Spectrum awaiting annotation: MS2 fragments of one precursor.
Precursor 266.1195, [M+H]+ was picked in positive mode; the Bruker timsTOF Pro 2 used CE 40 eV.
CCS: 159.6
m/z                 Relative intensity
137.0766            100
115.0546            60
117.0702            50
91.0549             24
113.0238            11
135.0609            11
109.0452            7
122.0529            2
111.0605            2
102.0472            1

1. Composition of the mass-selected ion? C14H17FNO3+
2. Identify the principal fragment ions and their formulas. 137.0766 C9H10F+, 135.0609 C9H8F+, 117.0702 C9H9+, 115.0546 C9H7+, 113.0238 C5H5O3+
3. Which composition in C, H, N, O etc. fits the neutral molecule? C14H16FNO3
4. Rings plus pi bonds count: 7
5. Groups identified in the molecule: carboxylic acid, amide, benzene ring, aryl fluoride
6. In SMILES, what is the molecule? Cc1cc(F)ccc1CCNC(=O)C1CC1C(=O)O
